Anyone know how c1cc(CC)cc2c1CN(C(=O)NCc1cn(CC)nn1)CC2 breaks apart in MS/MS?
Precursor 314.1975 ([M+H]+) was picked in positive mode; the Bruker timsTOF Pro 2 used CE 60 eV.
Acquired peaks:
large, >30%: 105.0710 [C8H9+] 115.0552 [C9H7+] 117.0707 [C9H9+] 130.0727 142.0661 [C10H8N+]
medium, 5-30%: 91.0550 [C7H7+] 128.0632 [C10H8+] 129.0705 [C10H9+] 133.0893 [C9H11N+] 133.1023 [C10H13+] 140.0502 [C10H6N+] 145.1023 [C11H13+] 158.0612 [C10H8NO+] 159.0685 160.0760 [C10H10NO+] 170.0975 [C12H12N+]
